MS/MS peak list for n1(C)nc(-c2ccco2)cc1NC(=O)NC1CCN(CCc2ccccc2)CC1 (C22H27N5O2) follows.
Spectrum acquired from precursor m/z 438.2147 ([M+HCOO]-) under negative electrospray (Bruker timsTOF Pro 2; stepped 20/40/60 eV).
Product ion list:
- [147.044,26]
- [162.067,100] <C8H8N3O->
- [392.209,100] <C22H26N5O2->
CCS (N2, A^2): 296.8
